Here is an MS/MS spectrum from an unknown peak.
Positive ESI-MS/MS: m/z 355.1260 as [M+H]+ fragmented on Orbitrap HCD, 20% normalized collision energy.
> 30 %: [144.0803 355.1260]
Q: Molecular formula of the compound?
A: C17H17F3N2O3
Q: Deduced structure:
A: Cc1cc2ccccc2n1CC(=O)N1CCC(C(=O)O)(C(F)(F)F)C1
Q: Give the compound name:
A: 1-[2-(2-methyl-1H-indol-1-yl)acetyl]-3-(trifluoromethyl)pyrrolidine-3-carboxylic acid
